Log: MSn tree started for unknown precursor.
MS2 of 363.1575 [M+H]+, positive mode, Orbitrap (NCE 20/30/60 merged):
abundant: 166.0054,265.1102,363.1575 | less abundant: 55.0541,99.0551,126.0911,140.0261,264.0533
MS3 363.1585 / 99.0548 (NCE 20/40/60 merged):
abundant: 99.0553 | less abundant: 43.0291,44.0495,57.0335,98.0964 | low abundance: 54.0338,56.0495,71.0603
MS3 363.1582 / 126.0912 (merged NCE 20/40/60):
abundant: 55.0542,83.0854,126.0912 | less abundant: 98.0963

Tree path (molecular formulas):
C18H24ClN4O2+, minus C14H17ClN2O gives C4H7N2O+
C18H24ClN4O2+, minus C11H12ClN3O gives C7H12NO+
FORMULA	C18H23ClN4O2
SMILES	CCc1nnc(CNc2ccc(C(=O)N3CCCCC3C)c(Cl)c2)o1
